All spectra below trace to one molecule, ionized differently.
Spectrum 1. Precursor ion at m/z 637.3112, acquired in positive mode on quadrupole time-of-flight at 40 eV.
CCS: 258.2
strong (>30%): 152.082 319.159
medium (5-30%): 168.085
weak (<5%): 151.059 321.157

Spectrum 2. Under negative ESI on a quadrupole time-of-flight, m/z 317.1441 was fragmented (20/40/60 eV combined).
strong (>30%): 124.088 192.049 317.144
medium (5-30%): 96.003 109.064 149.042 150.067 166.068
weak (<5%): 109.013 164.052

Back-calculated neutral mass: 318.1520 from 637.3112 as [2M+H]+, 318.1514 from 317.1441 as [M-H]-.
Formula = C16H22N4OS
Fragments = from the [M-H]- precursor, 192.049 C10H10NOS-, 166.068 C9H12NS-, 150.067 C7H8N3O-, 149.042 C9H9S-, 124.088 C6H10N3-
Smiles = CCc1nn(C)cc1NC(=O)N1CCc2sccc2C1CC
